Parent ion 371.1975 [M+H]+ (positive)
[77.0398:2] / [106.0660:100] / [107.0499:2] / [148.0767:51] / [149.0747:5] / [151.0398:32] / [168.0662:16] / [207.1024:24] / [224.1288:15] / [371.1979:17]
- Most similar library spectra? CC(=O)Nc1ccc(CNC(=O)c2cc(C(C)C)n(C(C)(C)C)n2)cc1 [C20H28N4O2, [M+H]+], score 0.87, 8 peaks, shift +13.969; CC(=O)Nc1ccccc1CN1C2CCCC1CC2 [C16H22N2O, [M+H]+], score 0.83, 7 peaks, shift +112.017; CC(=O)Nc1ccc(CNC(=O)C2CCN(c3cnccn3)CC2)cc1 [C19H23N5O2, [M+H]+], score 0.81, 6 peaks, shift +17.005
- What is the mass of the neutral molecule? 370.1893
- Elemental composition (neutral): C21H26N2O4
- Assign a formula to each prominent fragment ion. 224.1288 C12H18NO3+, 207.1024 C12H15O3+, 168.0662 C8H10NO3+, 151.0398 C8H7O3+, 148.0767 C9H10NO+, 106.0660 C7H8N+
- Which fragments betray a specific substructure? 77.0398 = phenyl
- Deduced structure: COc1ccc(C(=O)NCc2ccc(NC(C)=O)cc2)c(OCC(C)C)c1
- MS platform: Bruker timsTOF Pro 2
- Collision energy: stepped 20/40/60 eV
- CCS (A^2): 201.1
